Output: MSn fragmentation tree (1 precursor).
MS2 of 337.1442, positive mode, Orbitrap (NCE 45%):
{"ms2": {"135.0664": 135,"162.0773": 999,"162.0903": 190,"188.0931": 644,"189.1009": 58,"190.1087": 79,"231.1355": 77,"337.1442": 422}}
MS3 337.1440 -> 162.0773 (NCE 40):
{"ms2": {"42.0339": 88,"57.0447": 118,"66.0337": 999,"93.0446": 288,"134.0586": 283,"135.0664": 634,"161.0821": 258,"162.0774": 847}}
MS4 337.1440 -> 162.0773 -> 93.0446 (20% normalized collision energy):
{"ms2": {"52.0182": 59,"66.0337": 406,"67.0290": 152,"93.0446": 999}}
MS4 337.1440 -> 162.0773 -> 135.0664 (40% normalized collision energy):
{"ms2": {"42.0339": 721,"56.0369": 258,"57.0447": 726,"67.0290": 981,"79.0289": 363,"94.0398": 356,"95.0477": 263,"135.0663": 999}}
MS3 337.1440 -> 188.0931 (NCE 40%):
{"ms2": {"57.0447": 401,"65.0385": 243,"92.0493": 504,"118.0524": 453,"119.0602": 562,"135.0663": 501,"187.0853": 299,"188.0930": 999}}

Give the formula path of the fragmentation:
C14H21N6O2S+ -(C7H13NO2S)-> C7H8N5+ -(CHN)-> C6H7N4+
C14H21N6O2S+ -(C5H11NO2S)-> C9H10N5+
adduct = [M+H]+
formula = C14H20N6O2S
smiles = Cc1nnc2ccc(N3CC(CN(C)S(=O)(=O)C4CC4)C3)nn12
